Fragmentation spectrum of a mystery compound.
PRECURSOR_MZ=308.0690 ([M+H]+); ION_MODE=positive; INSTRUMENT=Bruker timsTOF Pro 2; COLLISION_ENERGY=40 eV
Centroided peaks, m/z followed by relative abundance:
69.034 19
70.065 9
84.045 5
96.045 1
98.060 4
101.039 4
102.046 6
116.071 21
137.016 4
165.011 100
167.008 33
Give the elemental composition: C15H14ClNO4
Detected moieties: carboxylic acid, amide, benzene ring, furan, aryl chloride
Give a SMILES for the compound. CC1(C(=O)O)CN(C(=O)Cc2coc3cc(Cl)ccc23)C1
